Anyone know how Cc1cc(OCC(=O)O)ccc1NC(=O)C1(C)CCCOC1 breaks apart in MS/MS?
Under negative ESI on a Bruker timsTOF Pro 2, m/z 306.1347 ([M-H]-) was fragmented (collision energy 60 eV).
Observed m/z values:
Mz = [248.129,148.041,142.087,134.025,121.054,120.046,107.051,106.032]
I = [5,20,3,70,100,10,19,7]
label = ["C14H18NO3-","C8H6NO2-","C7H12NO2-","C7H4NO2-","C7H7NO-","C7H6NO-","C7H7O-","C6H4NO-"]
Ion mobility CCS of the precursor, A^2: 189.2
